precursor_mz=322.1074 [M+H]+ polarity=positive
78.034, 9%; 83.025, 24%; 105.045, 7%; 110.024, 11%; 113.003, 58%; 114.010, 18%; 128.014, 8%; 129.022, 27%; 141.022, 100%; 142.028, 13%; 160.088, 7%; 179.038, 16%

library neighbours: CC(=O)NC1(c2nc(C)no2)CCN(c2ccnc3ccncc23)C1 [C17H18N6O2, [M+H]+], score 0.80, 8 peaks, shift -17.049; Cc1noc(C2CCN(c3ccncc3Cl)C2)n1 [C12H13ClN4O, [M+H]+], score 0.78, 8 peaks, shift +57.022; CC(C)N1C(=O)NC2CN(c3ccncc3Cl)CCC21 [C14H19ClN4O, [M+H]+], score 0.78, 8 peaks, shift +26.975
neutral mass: 321.0993
formula: C14H16ClN5O2
fragments: 179.038 C9H8ClN2+, 141.022 C6H6ClN2+, 129.022 C5H6ClN2+, 83.025 C3H3N2O+, 78.034 C5H4N+
smiles: C1N(c2ccncc2Cl)CCC1(NC(C)=O)c1nc(C)no1
name: N-[1-(3-chloropyridin-4-yl)-3-(3-methyl-1,2,4-oxadiazol-5-yl)pyrrolidin-3-yl]acetamide
instrument: Bruker timsTOF Pro 2
collision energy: 60 eV
ccs: 175.9
